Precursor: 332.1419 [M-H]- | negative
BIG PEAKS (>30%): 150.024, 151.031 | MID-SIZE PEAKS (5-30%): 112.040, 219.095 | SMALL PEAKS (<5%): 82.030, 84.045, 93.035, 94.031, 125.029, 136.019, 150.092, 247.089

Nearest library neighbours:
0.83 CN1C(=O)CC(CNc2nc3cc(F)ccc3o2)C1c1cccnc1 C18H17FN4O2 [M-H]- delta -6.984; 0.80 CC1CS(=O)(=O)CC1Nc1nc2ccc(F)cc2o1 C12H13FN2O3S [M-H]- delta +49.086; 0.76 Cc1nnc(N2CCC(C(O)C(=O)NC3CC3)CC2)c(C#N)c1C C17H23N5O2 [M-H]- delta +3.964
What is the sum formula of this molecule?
C17H20FN3O3
Formula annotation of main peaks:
219.095 C12H12FN2O-; 151.031 C7H4FN2O-; 150.024 C7H3FN2O-; 112.040 C5H6NO2-
Substance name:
N-cyclopropyl-2-[1-(5-fluoro-1,3-benzoxazol-2-yl)piperidin-4-yl]-2-hydroxyacetamide
What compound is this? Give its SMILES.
O=C(NC1CC1)C(O)C1CCN(c2nc3cc(F)ccc3o2)CC1
Which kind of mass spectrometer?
Bruker timsTOF Pro 2
Which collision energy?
40 eV
CCS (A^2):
185.4
